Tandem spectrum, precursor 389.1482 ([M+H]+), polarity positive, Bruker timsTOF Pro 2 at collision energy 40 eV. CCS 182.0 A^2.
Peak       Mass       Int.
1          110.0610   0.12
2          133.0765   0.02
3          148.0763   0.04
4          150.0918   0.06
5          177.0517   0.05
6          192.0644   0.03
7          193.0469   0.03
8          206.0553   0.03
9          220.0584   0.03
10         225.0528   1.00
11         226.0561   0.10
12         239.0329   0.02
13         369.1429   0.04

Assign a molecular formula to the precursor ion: C21H20F3N2O2+. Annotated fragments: 369.1429 C21H19F2N2O2+, 225.0528 C12H8F3O+, 150.0918 C9H12NO+. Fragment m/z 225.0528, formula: C12H8F3O+. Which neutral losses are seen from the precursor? FH (hydrogen fluoride) to 369.1429. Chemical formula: C21H19F3N2O2. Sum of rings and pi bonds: 12. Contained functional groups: secondary amine; benzene ring; pyridine; furan; trifluoromethyl. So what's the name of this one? (2R,3S)-2-(pyridin-3-yl)-N-({5-[4-(trifluoromethyl)phenyl]furan-2-yl}methyl)oxolan-3-amine. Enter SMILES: C1COC(c2cccnc2)C1NCc1ccc(-c2ccc(C(F)(F)F)cc2)o1.
